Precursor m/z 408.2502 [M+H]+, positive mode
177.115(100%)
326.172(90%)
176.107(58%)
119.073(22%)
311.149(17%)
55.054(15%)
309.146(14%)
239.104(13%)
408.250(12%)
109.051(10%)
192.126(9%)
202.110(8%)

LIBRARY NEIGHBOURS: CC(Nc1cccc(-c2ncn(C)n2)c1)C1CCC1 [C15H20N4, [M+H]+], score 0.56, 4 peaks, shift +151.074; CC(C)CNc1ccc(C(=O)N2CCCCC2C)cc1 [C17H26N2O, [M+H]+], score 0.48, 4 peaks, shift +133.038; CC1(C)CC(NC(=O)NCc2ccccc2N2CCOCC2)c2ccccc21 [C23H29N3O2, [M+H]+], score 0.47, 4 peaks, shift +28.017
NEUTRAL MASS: 407.2434
CANDIDATE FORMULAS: C22H37N3S2 (+0.1 ppm), C22H29N7O (-1.1 ppm), C11H31F2N9O5 (+3.2 ppm); 23 CHNOPSFCl formulas within 5 ppm
FORMULA: C22H29N7O
CLASS: Oxazinanes / Morpholines
SMILES: Cc1cc(N2CCOCC2)ccc1Nc1nc(NC2CCCCC2)c2[nH]cnc2n1
INSTRUMENT: Orbitrap ID-X
COLLISION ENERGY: NCE 60
